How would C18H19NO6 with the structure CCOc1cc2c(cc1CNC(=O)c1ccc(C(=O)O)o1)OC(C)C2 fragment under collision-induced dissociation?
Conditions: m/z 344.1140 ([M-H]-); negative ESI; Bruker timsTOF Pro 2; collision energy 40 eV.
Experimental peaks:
productMz:109.016, rel:100
productMz:176.074, rel:13, assignment:C10H10NO2-
productMz:183.065, rel:8
productMz:272.131, rel:7, assignment:C16H18NO3-
productMz:110.025, rel:7, assignment:C5H4NO2-
productMz:300.124, rel:6, assignment:C17H18NO4-
productMz:226.088, rel:6, assignment:C14H12NO2-
productMz:271.084, rel:5, assignment:C15H13NO4-
productMz:81.021, rel:5
productMz:254.079, rel:3
CCS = 196.7
